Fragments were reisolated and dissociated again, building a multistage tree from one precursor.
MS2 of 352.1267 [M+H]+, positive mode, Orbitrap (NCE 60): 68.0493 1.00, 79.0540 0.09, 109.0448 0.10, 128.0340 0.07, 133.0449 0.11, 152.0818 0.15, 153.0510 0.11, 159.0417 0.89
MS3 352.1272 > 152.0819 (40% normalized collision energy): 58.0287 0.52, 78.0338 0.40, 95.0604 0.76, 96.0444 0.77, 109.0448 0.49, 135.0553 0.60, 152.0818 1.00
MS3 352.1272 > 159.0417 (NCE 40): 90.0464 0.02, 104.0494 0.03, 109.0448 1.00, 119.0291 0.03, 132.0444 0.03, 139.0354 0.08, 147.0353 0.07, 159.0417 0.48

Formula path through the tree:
C17H17F3N3O2+ -(C10H7F3O)-> C7H10N3O+
C17H17F3N3O2+ -(C9H11N3O2)-> C8H6F3+
- Give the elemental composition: C17H16F3N3O2
- What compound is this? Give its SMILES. O=C(NCc1cccc(C(F)(F)F)c1)c1ncoc1C1C2CNC1C2
